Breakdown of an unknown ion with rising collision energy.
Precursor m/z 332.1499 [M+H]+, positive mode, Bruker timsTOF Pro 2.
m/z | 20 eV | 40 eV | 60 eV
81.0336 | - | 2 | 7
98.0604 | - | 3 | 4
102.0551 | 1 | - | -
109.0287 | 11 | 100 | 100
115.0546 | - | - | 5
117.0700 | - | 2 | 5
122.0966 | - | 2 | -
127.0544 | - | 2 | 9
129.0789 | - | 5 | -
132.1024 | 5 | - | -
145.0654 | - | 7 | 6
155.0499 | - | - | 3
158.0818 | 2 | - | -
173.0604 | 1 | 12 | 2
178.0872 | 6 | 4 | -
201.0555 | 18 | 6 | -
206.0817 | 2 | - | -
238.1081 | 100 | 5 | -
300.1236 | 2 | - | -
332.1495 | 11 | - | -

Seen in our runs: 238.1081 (C12H16NO4+) tops the low-energy scan, 109.0287 (C6H5O2+) tops the high-energy scan.
Which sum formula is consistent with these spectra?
C18H21NO5
SMILES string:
COCC1CN(C(=O)c2occc2COc2ccccc2)CCO1
Structure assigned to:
2-(methoxymethyl)-4-[3-(phenoxymethyl)furan-2-carbonyl]morpholine
